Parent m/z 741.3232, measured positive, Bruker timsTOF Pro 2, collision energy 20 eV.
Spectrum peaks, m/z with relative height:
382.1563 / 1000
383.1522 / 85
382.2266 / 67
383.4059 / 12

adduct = [2M+Na]+
formula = C19H25N3O2S
precursor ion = C38H50N6NaO4S2+
fragments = 382.1563 C19H25N3NaO2S+
